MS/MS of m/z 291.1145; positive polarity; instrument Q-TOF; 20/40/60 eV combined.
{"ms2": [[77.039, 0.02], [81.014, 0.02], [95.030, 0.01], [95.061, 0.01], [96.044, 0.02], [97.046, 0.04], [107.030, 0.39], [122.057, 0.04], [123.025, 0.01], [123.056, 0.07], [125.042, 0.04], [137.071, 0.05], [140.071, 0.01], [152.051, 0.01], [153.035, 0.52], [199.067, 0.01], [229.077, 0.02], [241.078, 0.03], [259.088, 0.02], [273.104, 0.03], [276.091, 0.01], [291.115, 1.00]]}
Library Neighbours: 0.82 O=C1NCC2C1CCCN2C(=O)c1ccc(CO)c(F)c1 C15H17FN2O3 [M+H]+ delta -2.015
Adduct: [M+H]+
Neutral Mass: 290.1067
Candidate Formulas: C10H18F4N2OS (-1.3 ppm), C15H15FN2O3 (+1.9 ppm), C12H19FN2O3S (-9.7 ppm); 40 CHNOPSFCl formulas within 10 ppm
Formula: C15H15FN2O3
Fragments: 153.035 C8H6FO2+, 137.071 C7H9N2O+, 107.030 C7H4F+, 97.046 C6H6F+
Rdbe: 9
Smiles: COc1ccc(NC(=O)c2ccc(CO)c(F)c2)c(C)n1
